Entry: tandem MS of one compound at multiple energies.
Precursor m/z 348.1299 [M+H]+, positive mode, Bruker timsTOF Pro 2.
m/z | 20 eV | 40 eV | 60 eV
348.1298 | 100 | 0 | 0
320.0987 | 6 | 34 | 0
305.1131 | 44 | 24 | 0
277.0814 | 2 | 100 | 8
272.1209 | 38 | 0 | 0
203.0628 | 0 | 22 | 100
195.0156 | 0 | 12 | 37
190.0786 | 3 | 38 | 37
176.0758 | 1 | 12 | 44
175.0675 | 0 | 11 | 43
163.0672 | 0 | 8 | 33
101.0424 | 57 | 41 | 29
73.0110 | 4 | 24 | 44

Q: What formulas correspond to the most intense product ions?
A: 320.0987 C14H15FN5OS+; 101.0424 C5H9S+; 73.0110 C3H5S+
Q: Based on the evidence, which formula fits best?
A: C16H18FN5OS
Q: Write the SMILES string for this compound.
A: CSC1(C(=O)Nc2cc(-n3nnnc3C3CC3)ccc2F)CCC1
